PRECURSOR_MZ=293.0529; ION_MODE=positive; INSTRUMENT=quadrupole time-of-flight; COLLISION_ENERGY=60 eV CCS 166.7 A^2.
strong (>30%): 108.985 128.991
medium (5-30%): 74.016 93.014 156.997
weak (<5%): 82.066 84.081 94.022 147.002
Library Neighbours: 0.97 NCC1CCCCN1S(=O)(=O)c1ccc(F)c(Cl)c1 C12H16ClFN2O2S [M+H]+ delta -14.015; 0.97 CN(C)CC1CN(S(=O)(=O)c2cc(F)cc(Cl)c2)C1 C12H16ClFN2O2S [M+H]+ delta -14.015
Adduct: [M+H]+
Candidate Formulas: C12H18ClO2PS (+0.9 ppm), C6H11F3N4O4S (+1.1 ppm), C11H14ClFN2O2S (+2.6 ppm), C7H12F3N2O5P (+7.0 ppm), C13H12ClF3O2 (-7.4 ppm); 68 CHNOPSFCl formulas within 10 ppm
Formula: C11H14ClFN2O2S
Precursor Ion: C11H15ClFN2O2S+
Fragments: 94.022 C6H3F+, 93.014 C6H2F+, 84.081 C5H10N+
Smiles: NCC1CCCN1S(=O)(=O)c1ccc(F)c(Cl)c1
